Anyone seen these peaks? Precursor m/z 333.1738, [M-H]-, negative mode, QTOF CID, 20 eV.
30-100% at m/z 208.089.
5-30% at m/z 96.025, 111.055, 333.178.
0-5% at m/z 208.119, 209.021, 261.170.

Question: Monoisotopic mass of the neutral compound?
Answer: 334.1805
Question: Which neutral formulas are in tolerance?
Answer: C18H27N2O2P (+0.2 ppm), C10H23FN10S (-0.3 ppm), C17H23FN4O2 (+1.7 ppm), C18H32Cl2O (-5.8 ppm), C13H19FN10 (+9.7 ppm); 32 CHNOPSFCl formulas within 10 ppm
Question: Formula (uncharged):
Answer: C17H23FN4O2
Question: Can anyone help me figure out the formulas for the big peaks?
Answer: 261.170 C14H21N4O-, 208.089 C10H11FN3O-, 111.055 C5H7N2O-, 96.025 C5H3FN-
Question: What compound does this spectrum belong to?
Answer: N-cyclohexyl-4-(3-fluoropyridine-4-carbonyl)piperazine-1-carboxamide
Question: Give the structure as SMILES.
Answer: O=C(NC1CCCCC1)N1CCN(C(=O)c2ccncc2F)CC1
